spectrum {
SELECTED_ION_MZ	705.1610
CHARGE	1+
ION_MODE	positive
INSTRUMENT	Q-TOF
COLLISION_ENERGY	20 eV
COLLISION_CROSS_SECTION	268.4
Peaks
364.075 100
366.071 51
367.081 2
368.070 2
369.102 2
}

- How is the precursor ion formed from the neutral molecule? [2M+Na]+
- What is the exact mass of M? 341.0852
- Formula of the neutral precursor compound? C16H20ClNO3S
